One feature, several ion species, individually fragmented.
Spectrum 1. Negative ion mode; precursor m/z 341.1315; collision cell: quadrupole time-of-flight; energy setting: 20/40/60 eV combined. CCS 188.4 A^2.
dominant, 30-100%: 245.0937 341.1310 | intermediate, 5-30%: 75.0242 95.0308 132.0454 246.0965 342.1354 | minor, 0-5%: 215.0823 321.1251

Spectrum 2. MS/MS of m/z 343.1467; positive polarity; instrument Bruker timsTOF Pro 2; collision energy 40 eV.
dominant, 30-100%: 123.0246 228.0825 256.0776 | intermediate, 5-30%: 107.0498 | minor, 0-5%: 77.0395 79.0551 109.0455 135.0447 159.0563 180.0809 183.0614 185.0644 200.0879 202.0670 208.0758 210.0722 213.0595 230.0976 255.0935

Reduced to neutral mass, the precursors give 342.1388 from 341.1315 as [M-H]-; 342.1394 from 343.1467 as [M+H]+.
Formula	C19H19FN2O3
Fragments	from the [M+H]+ precursor, 256.0776 C15H11FNO2+; 228.0825 C14H11FNO+; 210.0722 C14H9FN+; 200.0879 C13H11FN+; 123.0246 C7H4FO+
Smiles	Cc1ccc(C(=O)NC2CCOC2)cc1NC(=O)c1ccccc1F
